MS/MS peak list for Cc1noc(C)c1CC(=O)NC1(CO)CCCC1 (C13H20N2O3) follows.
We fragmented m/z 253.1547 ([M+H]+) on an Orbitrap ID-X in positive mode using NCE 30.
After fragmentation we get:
strong (>30%): 155.081 110.060 81.070
medium (5-30%): 98.096 138.055 113.071 85.076 156.066 68.049
weak (<5%): 79.054 116.107
